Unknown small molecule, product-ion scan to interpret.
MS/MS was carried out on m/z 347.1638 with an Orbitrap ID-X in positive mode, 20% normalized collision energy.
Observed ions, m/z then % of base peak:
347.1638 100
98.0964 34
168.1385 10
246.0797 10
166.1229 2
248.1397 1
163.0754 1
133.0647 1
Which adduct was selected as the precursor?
[M+H]+
Neutral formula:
C18H23ClN4O
Give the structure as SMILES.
Clc1cnc2nc(NC3CCN(CC4CCOC4)CC3)ccc2c1
